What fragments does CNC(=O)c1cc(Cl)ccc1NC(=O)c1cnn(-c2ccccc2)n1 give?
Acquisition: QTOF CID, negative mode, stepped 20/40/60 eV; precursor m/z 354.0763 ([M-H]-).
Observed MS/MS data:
92.051 : 70 (C6H6N-) | 117.046 : 66 (C7H5N2-) | 144.057 : 30 (C8H6N3-) | 151.991 : 21 (C7H3ClNO-) | 209.013 : 100 (C9H6ClN2O2-)
284.060 : 14 | 336.066 : 24 (C17H11ClN5O-) | 354.077 : 92 (C17H13ClN5O2-)
